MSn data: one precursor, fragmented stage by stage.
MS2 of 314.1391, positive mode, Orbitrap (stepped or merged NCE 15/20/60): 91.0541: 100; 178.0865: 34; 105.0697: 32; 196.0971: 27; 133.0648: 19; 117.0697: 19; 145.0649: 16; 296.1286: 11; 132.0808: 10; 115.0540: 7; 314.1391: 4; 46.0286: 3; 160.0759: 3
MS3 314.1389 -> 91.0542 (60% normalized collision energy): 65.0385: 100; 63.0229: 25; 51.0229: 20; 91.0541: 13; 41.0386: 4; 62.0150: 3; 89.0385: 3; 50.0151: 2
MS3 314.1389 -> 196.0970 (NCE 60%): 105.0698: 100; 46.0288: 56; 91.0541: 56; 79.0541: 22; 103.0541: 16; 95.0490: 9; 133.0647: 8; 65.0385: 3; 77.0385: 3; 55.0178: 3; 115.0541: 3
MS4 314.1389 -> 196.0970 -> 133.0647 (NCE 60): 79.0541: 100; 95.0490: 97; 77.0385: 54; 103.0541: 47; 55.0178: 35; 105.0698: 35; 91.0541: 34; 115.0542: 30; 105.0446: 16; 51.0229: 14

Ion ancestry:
C18H20NO4+ -(C11H13NO4)-> C7H7+
C18H20NO4+ -(C8H6O)-> C10H14NO3+ -(CH5NO2)-> C9H9O+
{"adduct": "[M+H]+", "formula": "C18H19NO4", "smiles": "O=C(O)C(Cc1ccccc1)CN(O)C(=O)Cc1ccccc1", "name": "CPA inhibitor"}
